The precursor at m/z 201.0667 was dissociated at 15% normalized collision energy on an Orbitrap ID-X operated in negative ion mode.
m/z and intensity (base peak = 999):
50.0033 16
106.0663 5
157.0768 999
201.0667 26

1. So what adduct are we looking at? [M-H]-
2. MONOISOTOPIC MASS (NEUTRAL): 202.0742
3. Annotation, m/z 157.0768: C10H9N2-
4. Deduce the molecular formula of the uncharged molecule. C11H10N2O2
5. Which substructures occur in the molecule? carboxylic acid, benzene ring, imidazole
6. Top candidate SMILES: Cc1ccc(-n2ccnc2)c(C(=O)O)c1
